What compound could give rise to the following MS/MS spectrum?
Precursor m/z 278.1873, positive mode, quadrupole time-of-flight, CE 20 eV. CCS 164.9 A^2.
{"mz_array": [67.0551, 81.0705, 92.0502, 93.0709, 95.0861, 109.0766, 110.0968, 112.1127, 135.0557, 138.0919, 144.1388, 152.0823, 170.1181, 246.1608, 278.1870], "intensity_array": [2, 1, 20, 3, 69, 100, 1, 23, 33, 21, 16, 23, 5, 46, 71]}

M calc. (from [M+H]+): 278.1873 - 1.0073 = 277.1800 Da
9 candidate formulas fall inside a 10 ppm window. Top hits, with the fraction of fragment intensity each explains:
C8H23N9S +1.1 ppm, 53%
C15H23N3O2 +3.6 ppm, 99%
C8H20FN9O +9.2 ppm, 64%
Fragment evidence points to C15H23N3O2; deviation +3.6 ppm, 6 rings plus double bonds.
Diagnostic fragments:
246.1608 C14H20N3O+, loss of methanol (CH4O)
152.0823 C7H10N3O+, loss of C8H14O
144.1388 C8H18NO+, loss of C7H6N2O
138.0919 C8H12NO+, loss of C7H12N2O
135.0557 C7H7N2O+, loss of C8H17NO
112.1127 C7H14N+, loss of C8H10N2O2
109.0766 C6H9N2+, loss of C9H15NO2
95.0861 C7H11+, loss of C8H13N3O2
92.0502 C6H6N+, loss of C9H18N2O2
These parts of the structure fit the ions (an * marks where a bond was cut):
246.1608 *CCC1(CNC(=O)NCc2cccnc2)CCC1
152.0823 *NC(=O)NCc1cccnc1
144.1388 *NCC1(CCOC)CCC1
138.0919 *CCC1(CNC(*)=O)CCC1
Best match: COCCC1(CNC(=O)NCc2cccnc2)CCC1 [C15H23N3O2]
